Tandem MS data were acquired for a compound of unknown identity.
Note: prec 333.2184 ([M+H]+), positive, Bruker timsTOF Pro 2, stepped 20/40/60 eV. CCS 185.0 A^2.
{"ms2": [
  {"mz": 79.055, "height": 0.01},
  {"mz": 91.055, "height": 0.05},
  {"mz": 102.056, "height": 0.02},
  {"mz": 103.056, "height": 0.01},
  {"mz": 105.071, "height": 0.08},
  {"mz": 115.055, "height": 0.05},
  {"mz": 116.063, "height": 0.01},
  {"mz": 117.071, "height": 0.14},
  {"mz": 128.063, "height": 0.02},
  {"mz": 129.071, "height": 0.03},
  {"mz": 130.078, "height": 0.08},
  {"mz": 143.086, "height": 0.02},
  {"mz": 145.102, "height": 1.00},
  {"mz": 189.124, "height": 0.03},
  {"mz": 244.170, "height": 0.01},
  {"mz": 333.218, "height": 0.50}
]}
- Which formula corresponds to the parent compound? C19H28N2O3
- Which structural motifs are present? carboxylic acid; tertiary amine; benzene ring; morpholine
- SMILES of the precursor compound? CN(CC(=O)O)CC1CN(Cc2ccc3c(c2)CCCC3)CCO1
